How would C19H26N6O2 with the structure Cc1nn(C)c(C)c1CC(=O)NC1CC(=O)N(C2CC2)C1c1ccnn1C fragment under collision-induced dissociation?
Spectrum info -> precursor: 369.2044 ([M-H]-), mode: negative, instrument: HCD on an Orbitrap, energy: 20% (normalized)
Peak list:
picco 369.2041: 999
picco 202.0979: 740
picco 166.0980: 175
picco 41.9981: 43
